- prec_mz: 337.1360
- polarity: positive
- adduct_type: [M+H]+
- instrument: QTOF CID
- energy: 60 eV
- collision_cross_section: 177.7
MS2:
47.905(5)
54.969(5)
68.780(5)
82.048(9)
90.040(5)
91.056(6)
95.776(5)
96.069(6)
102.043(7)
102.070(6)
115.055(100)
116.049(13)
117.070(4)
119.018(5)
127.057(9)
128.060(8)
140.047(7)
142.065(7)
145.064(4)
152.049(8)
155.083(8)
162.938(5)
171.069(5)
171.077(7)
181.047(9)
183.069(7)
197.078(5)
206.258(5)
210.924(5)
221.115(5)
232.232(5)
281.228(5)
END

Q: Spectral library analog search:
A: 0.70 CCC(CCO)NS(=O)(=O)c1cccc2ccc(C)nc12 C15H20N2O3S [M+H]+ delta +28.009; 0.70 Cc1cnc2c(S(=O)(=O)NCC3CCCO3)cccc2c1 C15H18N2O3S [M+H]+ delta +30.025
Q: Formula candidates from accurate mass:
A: C17H18F2N2O3 (+0.5 ppm), C9H22F2N4O5S (+2.5 ppm), C12H19ClF2N6O (+3.1 ppm), C12H22ClFN6S (-3.6 ppm), C15H17F5N2O (+7.8 ppm); 63 CHNOPSFCl formulas within 10 ppm
Q: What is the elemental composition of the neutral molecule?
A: C17H18F2N2O3
Q: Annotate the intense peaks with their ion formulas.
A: 152.049 C11H6N+; 142.065 C10H8N+; 116.049 C8H6N+; 102.070 C5H9FN+; 82.048 C2H6F2N+
Q: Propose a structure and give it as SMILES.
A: C(C(C)O)N(CC(F)F)C(=O)c1noc2c1CCc1ccccc1-2
